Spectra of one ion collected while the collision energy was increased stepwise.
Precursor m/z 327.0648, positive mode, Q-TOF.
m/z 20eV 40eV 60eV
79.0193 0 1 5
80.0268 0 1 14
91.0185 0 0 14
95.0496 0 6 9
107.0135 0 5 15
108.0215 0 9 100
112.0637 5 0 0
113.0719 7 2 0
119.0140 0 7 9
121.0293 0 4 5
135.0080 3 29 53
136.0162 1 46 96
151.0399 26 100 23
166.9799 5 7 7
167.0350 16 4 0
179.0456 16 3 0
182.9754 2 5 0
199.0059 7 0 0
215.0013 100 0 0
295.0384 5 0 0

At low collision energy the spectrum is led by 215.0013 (C8H7O5S+); at high energy, 108.0215 (C6H4O2+) takes over.
- How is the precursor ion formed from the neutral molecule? [M+H]+
- Fragment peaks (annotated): 215.0013 C8H7O5S+, 151.0399 C8H7O3+, 135.0080 C7H3O3+, 108.0215 C6H4O2+, 107.0135 C6H3O2+, 91.0185 C6H3O+, 80.0268 C5H4O+
- What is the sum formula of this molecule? C13H14N2O6S
- What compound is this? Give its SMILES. COC(=O)c1cc(S(=O)(=O)Nc2c(C)noc2C)ccc1O
